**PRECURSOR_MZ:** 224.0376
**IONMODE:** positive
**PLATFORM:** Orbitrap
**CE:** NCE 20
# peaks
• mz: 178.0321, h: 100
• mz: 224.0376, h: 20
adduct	[M+H]+
neutral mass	223.0303
formula	C10H9NO3S
smiles	Cc1ccc(-c2nc(CC(=O)O)cs2)o1
